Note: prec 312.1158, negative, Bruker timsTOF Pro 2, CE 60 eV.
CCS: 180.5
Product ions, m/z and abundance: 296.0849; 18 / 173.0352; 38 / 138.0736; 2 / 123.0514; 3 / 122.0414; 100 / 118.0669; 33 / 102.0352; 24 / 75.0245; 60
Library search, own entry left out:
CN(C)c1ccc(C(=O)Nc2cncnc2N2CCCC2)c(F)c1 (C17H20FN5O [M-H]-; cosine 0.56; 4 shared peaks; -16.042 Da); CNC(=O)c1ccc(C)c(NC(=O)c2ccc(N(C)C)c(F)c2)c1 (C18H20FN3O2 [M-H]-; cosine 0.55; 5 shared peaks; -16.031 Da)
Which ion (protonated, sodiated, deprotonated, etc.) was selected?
[M-H]-
Which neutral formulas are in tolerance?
C8H18F2N7O2P (+1.0 ppm), C17H16FN3O2 (+1.3 ppm), C13H25Cl2NO3 (+6.2 ppm), C10H21F2N5S2 (+7.8 ppm); 35 CHNOPSFCl formulas within 10 ppm
What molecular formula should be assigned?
C17H16FN3O2
Compute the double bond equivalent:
11
Suggested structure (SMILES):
N(C)(C)c1ccc(C(=O)Nc2ccc3nc(C)oc3c2)cc1F
